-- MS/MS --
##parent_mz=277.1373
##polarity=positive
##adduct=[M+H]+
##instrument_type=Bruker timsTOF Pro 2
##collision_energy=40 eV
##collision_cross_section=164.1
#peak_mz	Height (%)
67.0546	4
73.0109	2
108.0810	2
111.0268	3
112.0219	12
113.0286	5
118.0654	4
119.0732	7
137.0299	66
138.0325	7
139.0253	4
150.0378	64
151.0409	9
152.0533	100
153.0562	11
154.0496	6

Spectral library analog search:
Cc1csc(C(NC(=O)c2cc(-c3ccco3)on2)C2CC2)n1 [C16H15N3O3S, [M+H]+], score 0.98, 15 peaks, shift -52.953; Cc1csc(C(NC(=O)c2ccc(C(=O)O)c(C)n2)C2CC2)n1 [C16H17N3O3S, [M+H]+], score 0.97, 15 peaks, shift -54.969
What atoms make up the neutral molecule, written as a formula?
C15H20N2OS
rdbe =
7
Substructure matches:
amide; thiazole
Structure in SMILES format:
N(C(=O)CC1C=CCC1)C(c1nc(C)cs1)C1CC1
